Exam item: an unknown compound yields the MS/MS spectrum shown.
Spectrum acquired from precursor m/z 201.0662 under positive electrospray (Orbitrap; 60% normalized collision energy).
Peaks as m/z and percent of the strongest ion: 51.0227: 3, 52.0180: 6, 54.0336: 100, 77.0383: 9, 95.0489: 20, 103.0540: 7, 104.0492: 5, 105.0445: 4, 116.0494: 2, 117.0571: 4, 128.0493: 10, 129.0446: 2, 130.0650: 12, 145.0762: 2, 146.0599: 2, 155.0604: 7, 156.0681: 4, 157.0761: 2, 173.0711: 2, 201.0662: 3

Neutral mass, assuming [M+H]+: 201.0662 - 1.0073 = 200.0589 Da.
Candidates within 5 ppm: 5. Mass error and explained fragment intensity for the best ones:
C11H8N2O2 +1.7 ppm, 100%
C6H11F3N2S -2.9 ppm, 49%
C8H9FN2O3 -4.0 ppm, 79%
Fragment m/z 155.0604 (C10H7N2+) is derivable from C11H8N2O2 only; C8H9FN2O3 lacks the atoms for it.
Scoring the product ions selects C11H8N2O2 (mass error +1.7 ppm, RDBE 9).
Main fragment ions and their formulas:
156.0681 C10H8N2+, loss of CHO2
155.0604 C10H7N2+, loss of formic acid (or H2O + CO) (CH2O2)
77.0383 C6H5+, loss of C5H4N2O2; phenyl
Structural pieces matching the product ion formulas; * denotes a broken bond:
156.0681 *c1cnnc(-c2ccccc2)c1
155.0604 *c1cnnc(-c2ccccc2)c1
77.0383 *c1ccccc1
Annotation: O=C(O)c1cnnc(-c2ccccc2)c1, C11H8N2O2
